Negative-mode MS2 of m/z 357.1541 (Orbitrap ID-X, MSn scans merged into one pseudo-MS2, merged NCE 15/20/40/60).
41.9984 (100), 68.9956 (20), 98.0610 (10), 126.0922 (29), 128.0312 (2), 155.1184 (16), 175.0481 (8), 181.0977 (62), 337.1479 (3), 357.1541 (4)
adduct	[M-H]-
formula	C16H21F3N4O2
groups	amide, urea, pyridine, trifluoromethyl
name	N-ethyl-1-{[({[4-(trifluoromethyl)pyridin-3-yl]methyl}carbamoyl)amino]methyl}cyclobutane-1-carboxamide
smiles	CCNC(=O)C1(CNC(=O)NCc2cnccc2C(F)(F)F)CCC1
